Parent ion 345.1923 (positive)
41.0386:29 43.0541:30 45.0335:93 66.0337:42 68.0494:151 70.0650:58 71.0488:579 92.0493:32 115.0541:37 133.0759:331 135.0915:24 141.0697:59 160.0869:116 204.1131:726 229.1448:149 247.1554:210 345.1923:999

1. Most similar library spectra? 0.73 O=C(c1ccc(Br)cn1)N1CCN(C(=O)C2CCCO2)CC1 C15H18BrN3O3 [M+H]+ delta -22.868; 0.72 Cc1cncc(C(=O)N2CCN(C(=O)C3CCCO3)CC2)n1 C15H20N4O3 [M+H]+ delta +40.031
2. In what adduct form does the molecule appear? [M+H]+
3. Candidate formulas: C18H24N4O3 (+0.5 ppm), C16H26F2N4S (+1.2 ppm), C15H25FN4O4 (-2.8 ppm), C13H25ClN8O (+3.0 ppm); 22 CHNOPSFCl formulas within 5 ppm
4. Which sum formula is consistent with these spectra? C18H24N4O3
5. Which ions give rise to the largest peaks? 247.1554 C13H19N4O+, 204.1131 C11H14N3O+, 133.0759 C8H9N2+, 71.0488 C4H7O+, 68.0494 C4H6N+
6. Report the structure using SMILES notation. Cc1cc(C(=O)N2CCN(C(=O)C3CCCO3)CC2)nc(C2CC2)n1
7. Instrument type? Orbitrap ID-X, MSn scans merged into one pseudo-MS2
8. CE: NCE 20/40/45/60 merged
